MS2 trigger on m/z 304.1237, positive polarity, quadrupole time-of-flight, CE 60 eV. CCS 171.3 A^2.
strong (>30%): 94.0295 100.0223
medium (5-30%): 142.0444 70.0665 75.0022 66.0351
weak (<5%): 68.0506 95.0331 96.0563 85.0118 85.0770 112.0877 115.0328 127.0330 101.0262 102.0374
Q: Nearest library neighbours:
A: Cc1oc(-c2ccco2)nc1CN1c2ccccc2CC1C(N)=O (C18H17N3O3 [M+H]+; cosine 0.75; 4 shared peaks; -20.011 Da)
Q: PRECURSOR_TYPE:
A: [M+H]+
Q: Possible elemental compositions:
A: C12H24Cl2FNO2 (-1.3 ppm), C14H17N5OS (+3.4 ppm), C10H17N5O6 (-4.8 ppm); 34 CHNOPSFCl formulas within 10 ppm
Q: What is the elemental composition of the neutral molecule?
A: C14H17N5OS
Q: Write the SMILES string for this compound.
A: O=C(NC1(CNc2nc(C3CC3)ns2)CC1)c1ccc[nH]1
